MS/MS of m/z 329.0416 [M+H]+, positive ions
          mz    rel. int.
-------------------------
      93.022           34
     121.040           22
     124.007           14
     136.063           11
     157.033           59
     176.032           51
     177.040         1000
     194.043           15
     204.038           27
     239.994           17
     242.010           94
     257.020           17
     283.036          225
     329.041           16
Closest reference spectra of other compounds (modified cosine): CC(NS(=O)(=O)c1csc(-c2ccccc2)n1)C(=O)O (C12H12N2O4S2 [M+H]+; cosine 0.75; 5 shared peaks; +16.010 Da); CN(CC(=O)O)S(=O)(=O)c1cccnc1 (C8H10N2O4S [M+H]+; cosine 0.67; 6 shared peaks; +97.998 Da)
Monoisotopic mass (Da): 328.0341
Formulas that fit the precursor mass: C10H11F3N2O5S (+0.8 ppm), C14H13ClO7 (-2.0 ppm), C15H14ClFO3S (+2.1 ppm), C10H14ClF5O2S (+6.1 ppm), C13H14Cl2N4S (+8.2 ppm); 112 CHNOPSFCl formulas within 10 ppm
Suggest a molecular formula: C10H11F3N2O5S
Which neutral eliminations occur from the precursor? CH2O2 (formic acid (or H2O + CO)) to 283.036
What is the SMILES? CC(NS(=O)(=O)c1ccc(OCC(F)(F)F)nc1)C(=O)O
Which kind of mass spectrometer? Bruker timsTOF Pro 2
Which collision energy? 40 eV
Collision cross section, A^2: 165.6
